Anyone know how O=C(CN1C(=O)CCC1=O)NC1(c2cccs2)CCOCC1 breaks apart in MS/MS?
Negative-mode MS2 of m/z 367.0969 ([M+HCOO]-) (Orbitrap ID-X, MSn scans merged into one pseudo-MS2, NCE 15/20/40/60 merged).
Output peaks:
- high [above 30% of base peak]: 98.025	321.091
- mid [5-30%]: 41.998	44.998	82.996	84.009	112.040	207.077
